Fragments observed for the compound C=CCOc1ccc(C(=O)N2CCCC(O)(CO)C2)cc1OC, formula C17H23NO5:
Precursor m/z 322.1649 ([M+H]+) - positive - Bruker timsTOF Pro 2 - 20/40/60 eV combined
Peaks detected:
strong (>30%): 191.0712 [C11H11O3+]
medium (5-30%): 322.1657 [C17H24NO5+] 122.0366 [C7H6O2+] 103.0544 [C8H7+] 151.0394 [C8H7O3+] 304.1551 [C17H22NO4+] 121.0287 [C7H5O2+] 135.0809 [C9H11O+] 149.0238 [C8H5O3+] 131.0497 [C9H7O+] 96.0809 [C6H10N+]
Collision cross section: 179.2
